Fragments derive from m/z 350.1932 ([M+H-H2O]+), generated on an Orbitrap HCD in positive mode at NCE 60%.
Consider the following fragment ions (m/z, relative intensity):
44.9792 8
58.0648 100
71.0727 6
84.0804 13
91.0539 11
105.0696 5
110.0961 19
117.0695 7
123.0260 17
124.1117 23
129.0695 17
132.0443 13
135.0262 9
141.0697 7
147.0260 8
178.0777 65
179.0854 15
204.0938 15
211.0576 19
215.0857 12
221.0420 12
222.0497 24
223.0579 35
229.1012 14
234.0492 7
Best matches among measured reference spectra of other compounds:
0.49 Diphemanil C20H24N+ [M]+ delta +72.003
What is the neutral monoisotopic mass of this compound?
367.1970
What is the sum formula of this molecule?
C23H29NOS
Suggested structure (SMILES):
CN(C)CC1CCCCC1C1(O)c2ccccc2CSc2ccccc21
